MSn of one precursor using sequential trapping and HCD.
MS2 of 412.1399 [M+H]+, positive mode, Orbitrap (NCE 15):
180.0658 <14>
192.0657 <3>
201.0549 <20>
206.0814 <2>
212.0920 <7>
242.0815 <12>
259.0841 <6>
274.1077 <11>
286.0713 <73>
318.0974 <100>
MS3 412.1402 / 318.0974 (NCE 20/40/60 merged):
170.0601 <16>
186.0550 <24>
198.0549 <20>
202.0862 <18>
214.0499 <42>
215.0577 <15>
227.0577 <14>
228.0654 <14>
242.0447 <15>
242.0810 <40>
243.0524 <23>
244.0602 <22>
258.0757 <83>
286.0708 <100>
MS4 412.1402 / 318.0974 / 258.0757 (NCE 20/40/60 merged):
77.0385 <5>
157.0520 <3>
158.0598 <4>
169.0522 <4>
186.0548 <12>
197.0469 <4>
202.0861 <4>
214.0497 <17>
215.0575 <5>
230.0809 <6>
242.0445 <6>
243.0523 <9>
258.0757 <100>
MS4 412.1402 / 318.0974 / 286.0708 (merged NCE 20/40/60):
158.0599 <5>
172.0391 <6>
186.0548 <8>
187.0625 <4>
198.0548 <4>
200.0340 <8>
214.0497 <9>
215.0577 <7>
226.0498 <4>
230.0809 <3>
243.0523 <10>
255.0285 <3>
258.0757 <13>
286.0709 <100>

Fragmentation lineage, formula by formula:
C22H22NO7+, minus C6H6O gives C16H16NO6+, minus C2H4O2 gives C14H12NO4+
C22H22NO7+, minus C6H6O gives C16H16NO6+, minus CH4O gives C15H12NO5+
1. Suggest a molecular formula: C22H21NO7
2. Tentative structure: C(Oc1ccccc1)c1occc1C(=O)Nc1cc(OC)c(OC)cc1C(=O)OC
